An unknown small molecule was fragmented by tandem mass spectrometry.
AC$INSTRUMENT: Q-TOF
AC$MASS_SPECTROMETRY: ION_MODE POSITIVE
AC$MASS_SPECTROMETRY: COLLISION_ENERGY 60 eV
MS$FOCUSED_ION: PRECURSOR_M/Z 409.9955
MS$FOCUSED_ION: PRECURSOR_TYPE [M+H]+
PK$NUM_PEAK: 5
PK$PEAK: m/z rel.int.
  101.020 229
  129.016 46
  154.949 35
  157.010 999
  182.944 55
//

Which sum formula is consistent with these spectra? C16H10BrF2N3O3. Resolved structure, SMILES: O=C(NCc1noc(-c2cccc(Br)c2)n1)c1c(O)cc(F)cc1F. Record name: N-{[5-(3-bromophenyl)-1,2,4-oxadiazol-3-yl]methyl}-2,4-difluoro-6-hydroxybenzamide.
